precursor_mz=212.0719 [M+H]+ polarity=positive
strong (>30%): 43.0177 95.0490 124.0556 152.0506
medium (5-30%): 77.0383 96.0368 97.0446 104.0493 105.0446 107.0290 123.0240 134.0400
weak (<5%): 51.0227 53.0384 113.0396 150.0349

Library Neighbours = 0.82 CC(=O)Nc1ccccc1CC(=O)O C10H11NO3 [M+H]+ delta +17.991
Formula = C10H10FNO3
Diagnostic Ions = 77.0383 = phenyl
Smiles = CC(=O)N(C)c1c(F)cccc1C(=O)O
Instrument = Orbitrap ID-X
Collision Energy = NCE 60%
